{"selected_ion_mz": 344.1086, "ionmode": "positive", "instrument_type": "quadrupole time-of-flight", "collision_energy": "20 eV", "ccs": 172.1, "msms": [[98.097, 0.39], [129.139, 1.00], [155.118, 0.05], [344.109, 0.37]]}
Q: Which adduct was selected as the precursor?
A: [M+H]+
Q: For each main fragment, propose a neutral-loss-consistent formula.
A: 155.118 C8H15N2O+, 129.139 C7H17N2+, 98.097 C6H12N+
Q: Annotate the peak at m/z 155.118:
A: C8H15N2O+
Q: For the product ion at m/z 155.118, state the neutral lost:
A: C5H8BrN3
Q: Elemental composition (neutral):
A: C13H22BrN5O
Q: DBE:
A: 5
Q: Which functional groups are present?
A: tertiary amine, urea, pyrrolidine, pyrazole, aryl bromide
Q: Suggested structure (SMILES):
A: CN(CC1CCCN1C)C(=O)NCc1nn(C)cc1Br
